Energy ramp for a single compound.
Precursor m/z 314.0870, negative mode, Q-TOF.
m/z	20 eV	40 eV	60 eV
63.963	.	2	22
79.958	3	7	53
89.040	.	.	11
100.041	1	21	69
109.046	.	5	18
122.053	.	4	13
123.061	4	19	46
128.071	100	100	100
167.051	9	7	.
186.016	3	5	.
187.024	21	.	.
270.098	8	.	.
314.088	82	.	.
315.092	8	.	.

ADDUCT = [M-H]-
FRAGMENTS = 187.024 C8H8FO2S-, 128.071 C6H10NO2-, 123.061 C8H8F-, 122.053 C8H7F-, 109.046 C7H6F-, 100.041 C4H6NO2-, 89.040 C7H5-, 79.958 O3S-
FORMULA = C14H18FNO4S
SMILES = Cc1ccc(CS(=O)(=O)N(CC(=O)O)C2CCC2)cc1F
